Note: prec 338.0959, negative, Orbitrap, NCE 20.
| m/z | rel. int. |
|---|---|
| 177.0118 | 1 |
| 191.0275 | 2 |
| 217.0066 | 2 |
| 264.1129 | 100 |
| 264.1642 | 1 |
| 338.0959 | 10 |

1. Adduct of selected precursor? [M-H]-
2. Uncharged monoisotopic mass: 339.1041
3. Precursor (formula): C18H16N3O2S-
4. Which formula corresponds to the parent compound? C18H17N3O2S
5. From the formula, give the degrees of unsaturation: 12
6. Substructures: amide, thioether, benzene ring, pyrimidine
7. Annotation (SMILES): Cc1cccc(C)c1NC(=O)CSc1nc(=O)c2ccccc2[nH]1
